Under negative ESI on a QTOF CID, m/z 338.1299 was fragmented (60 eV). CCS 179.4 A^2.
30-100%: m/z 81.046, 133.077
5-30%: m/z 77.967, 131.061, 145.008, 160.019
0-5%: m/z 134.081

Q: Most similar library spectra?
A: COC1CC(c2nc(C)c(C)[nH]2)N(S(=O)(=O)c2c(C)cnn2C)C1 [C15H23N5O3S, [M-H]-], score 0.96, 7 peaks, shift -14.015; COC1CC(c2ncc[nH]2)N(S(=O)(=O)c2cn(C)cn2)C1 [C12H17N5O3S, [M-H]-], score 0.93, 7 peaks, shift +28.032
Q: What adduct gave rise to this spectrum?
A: [M-H]-
Q: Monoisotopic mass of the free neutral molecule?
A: 339.1365
Q: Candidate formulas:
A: C14H21N5O3S (+2.0 ppm), C9H22ClN9OS (+4.5 ppm), C20H22NO2P (-4.8 ppm), C10H23ClN7O2P (+9.6 ppm); 51 CHNOPSFCl formulas within 10 ppm
Q: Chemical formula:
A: C14H21N5O3S
Q: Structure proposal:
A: O=S(=O)(c1ccnn1C)N1CC(OC)CC1c1nc(C)c(C)[nH]1
